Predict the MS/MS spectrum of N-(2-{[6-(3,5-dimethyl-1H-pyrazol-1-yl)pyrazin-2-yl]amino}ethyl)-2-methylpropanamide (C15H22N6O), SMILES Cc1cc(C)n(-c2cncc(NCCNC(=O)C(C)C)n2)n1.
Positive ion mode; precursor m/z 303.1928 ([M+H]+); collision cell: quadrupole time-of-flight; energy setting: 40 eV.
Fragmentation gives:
216.1247, 100 | 114.0921, 59 | 190.1096, 23 | 136.0879, 14 | 233.1518, 14 | 189.1139, 8 | 175.0986, 6 | 109.0766, 5 | 148.0875, 5 | 97.0767, 5
